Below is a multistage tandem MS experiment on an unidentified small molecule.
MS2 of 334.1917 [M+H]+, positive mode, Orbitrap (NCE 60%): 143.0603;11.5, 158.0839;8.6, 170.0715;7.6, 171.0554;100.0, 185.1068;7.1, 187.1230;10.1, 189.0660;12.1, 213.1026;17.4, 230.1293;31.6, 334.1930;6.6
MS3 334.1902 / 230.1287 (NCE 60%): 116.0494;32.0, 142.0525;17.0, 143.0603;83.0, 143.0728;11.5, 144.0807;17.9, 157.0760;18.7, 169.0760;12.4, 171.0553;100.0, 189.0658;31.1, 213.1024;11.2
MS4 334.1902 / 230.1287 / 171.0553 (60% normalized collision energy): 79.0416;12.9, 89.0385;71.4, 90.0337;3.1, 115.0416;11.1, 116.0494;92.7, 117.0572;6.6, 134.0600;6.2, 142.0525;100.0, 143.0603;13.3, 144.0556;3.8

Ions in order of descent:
C21H24N3O+, minus C8H8 gives C13H16N3O+, minus C3H9N gives C10H7N2O+
What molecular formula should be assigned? C21H23N3O. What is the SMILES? CCCn1cc(-c2ccncc2)cc1C(=O)NC(C)c1ccccc1. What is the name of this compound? N-(1-PHENYLETHYL)-1-PROPYL-4-(PYRIDIN-4-YL)-1H-PYRROLE-2-CARBOXAMIDE.
